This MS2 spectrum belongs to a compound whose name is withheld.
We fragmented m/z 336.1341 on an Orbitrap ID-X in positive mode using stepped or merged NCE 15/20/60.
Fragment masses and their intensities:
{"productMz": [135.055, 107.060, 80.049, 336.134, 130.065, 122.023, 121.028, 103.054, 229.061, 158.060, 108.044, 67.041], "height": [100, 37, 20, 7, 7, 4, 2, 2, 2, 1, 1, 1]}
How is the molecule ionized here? [M+H]+
Anyone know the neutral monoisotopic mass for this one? 335.1270
Elemental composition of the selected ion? C19H18N3O3+
Formula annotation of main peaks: 135.055 C7H7N2O+; 122.023 C6H4NO2+; 107.060 C6H7N2+; 80.049 C5H6N+
Looking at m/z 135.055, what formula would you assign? C7H7N2O+
Which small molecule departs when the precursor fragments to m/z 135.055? C12H11NO2
Proposed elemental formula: C19H17N3O3
How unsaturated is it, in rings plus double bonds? 13
Which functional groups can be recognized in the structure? urea, benzene ring, furan
Write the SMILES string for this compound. c1(C2CC(c3ccco3)=NN2C(=O)Nc2ccc(C)cc2)ccco1
